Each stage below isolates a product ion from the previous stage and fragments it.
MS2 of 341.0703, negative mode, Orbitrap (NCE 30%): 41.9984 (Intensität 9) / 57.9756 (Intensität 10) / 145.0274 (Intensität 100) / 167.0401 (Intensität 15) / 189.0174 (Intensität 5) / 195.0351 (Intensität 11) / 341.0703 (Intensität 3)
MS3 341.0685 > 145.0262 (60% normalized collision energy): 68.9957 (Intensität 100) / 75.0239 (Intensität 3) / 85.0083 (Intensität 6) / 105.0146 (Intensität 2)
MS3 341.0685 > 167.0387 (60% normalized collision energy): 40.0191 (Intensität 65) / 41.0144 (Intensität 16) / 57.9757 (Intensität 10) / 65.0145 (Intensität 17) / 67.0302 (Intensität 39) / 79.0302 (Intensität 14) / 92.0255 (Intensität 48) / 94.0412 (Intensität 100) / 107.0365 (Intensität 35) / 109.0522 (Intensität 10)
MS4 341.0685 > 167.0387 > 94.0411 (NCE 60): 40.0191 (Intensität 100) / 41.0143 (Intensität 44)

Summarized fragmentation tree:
C14H12F3N4OS- -(C7H8N4OS)-> C7H4F3-
C14H12F3N4OS- -(C8H5F3O)-> C6H7N4S-
Question: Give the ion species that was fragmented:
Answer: [M-H]-
Question: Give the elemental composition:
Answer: C14H13F3N4OS
Question: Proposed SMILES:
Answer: N(C(=O)c1ccccc1C(F)(F)F)C1CN(c2nnc(C)s2)C1
